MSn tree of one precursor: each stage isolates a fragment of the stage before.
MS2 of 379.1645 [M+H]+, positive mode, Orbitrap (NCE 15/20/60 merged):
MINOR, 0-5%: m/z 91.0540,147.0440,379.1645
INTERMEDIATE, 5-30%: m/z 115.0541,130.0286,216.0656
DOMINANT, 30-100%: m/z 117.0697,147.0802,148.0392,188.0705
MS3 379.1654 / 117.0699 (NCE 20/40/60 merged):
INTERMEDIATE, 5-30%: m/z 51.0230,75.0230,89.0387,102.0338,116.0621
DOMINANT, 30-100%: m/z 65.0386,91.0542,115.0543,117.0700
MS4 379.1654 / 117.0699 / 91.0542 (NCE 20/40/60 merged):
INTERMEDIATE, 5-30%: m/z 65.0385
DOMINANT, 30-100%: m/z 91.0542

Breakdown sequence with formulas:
C22H23N2O4+, minus C13H14N2O4 gives C9H9+, minus C2H2 gives C7H7+
- Anyone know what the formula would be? C22H22N2O4
- In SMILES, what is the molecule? CC(C)(C(=O)NCc1cccc2c1CCOC2)N1C(=O)c2ccccc2C1=O
